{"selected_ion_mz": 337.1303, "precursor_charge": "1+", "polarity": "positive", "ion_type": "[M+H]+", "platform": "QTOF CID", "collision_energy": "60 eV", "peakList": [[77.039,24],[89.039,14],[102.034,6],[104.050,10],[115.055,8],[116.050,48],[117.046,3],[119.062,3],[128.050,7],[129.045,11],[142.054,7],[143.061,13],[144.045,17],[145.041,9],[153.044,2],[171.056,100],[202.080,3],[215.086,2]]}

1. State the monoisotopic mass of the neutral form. 336.1222
2. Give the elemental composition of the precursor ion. C18H17N4O3+
3. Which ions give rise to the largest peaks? 171.056 C10H7N2O+; 144.045 C9H6NO+; 143.061 C9H7N2+; 129.045 C8H5N2+; 116.050 C8H6N+; 104.050 C7H6N+; 89.039 C7H5+; 77.039 C6H5+
4. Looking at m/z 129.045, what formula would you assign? C8H5N2+
5. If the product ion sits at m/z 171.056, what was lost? C8H10N2O2
6. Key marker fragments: 77.039 = phenyl
7. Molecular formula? C18H16N4O3
8. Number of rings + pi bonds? 13
9. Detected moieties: amide; benzene ring; pyrazole
10. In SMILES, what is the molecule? c1nn(-c2ccccc2)cc1C(=O)Nc1cccc(OCC(N)=O)c1
